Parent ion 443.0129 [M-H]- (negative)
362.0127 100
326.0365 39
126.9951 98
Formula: C22H15Cl3N2O2
Fragments: 362.0127 C21H10Cl2NO-, 126.9951 C6H4ClO-
Name: ZT-1a
Smiles: Cc1cc(C(C#N)c2ccc(Cl)cc2)c(Cl)cc1NC(=O)c1cc(Cl)ccc1O
Instrument: Orbitrap ID-X
Collision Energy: NCE 60
